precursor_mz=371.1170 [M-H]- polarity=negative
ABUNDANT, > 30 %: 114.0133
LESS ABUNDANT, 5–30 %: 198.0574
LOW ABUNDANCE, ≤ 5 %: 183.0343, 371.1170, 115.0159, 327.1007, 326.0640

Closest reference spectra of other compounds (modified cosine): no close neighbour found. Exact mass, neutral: 372.1256. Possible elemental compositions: C15H26F2O4S2 (+0.6 ppm), C14H24F3N2O2PS (-1.5 ppm), C13H27Cl2N4O2P (-1.6 ppm), C18H20N4O3S (-3.6 ppm), C12H22F2N4O5S (-9.7 ppm); 111 CHNOPSFCl formulas within 10 ppm. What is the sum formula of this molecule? C18H20N4O3S. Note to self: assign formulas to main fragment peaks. 183.0343 C6H7N4OS-; 114.0133 C3H4N3S-. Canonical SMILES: Cc1ccc2c(CSc3nnc(C)n3CC(=O)N(C)C)cc(=O)oc2c1. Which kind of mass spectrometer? Bruker timsTOF Pro 2. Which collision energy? 20 eV. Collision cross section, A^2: 184.6.
